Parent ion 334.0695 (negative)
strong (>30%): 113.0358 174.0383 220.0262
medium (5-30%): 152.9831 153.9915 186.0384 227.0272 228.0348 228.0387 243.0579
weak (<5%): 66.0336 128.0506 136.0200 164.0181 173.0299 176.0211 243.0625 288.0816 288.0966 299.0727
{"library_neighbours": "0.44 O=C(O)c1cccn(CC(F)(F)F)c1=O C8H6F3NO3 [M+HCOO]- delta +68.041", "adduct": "[M-H]-", "formula": "C15H17N3O2S2", "precursor_ion": "C15H16N3O2S2-", "fragments": "220.0262 C11H10NS2-; 186.0384 C11H8NS-; 174.0383 C10H8NS-; 153.9915 C7H6S2-; 113.0358 C4H5N2O2-", "smiles": "CNC(=O)CNC(=O)c1c(-n2cccc2)sc2c1CCSC2", "instrument": "Bruker timsTOF Pro 2", "collision_energy": "40 eV", "ccs": "179.3"}
